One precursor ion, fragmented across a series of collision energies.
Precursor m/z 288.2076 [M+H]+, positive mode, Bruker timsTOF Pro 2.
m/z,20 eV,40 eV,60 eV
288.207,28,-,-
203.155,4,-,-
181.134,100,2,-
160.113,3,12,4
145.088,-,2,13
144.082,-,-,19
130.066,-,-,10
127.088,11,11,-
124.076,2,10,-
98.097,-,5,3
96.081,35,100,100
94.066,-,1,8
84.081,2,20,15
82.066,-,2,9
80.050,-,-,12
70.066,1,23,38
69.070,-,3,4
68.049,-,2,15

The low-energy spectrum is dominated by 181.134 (C10H17N2O+), the high-energy spectrum by 96.081 (C6H10N+).
FRAGMENTS	181.134 C10H17N2O+; 160.113 C11H14N+; 145.088 C10H11N+; 144.082 C10H10N+; 130.066 C9H8N+; 127.088 C6H11N2O+; 96.081 C6H10N+; 84.081 C5H10N+
FORMULA	C17H25N3O
NAME	2-{4-[(4-methylphenyl)amino]piperidin-1-yl}-N-(prop-2-en-1-yl)acetamide
SMILES	C1CN(CC(=O)NCC=C)CCC1Nc1ccc(C)cc1
